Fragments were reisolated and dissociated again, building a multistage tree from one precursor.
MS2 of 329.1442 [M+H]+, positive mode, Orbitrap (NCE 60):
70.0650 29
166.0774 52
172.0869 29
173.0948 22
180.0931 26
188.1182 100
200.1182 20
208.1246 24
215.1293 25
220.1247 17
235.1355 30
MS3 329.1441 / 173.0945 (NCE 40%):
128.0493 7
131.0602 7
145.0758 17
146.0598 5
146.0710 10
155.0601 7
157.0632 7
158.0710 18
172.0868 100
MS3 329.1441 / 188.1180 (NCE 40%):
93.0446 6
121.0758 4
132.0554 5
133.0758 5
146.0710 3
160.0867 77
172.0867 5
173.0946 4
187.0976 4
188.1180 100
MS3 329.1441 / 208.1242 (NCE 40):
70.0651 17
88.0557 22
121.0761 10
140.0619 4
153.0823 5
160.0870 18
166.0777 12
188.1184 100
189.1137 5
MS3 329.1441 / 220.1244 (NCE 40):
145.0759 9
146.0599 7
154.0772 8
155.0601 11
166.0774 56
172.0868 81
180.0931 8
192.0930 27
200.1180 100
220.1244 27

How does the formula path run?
C14H22FN4O2S+, minus C4H11FNO2S gives C10H11N3+
C14H22FN4O2S+, minus C3H8FNO2S gives C11H14N3+
C14H22FN4O2S+, minus C3H7NO2S gives C11H15FN3+
C14H22FN4O2S+, minus C2H7NO2S gives C12H15FN3+
Q: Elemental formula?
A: C14H21FN4O2S
Q: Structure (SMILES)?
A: C1(c2ncnc(N3CCC(N(C)S(C)(=O)=O)CC3)c2F)CC1
Q: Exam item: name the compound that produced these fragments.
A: N-[1-(6-cyclopropyl-5-fluoropyrimidin-4-yl)piperidin-4-yl]-N-methylmethanesulfonamide
